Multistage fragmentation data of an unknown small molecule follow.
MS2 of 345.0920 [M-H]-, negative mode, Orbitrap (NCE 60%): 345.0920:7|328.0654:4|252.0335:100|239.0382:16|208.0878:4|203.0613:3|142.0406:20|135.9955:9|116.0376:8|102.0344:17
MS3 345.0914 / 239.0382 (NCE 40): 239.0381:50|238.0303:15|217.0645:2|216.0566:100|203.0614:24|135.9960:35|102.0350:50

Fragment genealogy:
C20H14ClN4-, minus C6H6N2 gives C14H8ClN2-
FORMULA	C20H15ClN4
SMILES	Clc1ccc(-c2nc(NCc3cccnc3)c3ccccc3n2)cc1
